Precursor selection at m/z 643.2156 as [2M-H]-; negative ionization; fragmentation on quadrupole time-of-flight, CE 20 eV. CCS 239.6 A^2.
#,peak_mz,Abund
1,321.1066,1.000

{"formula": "C16H16F2N2O3"}
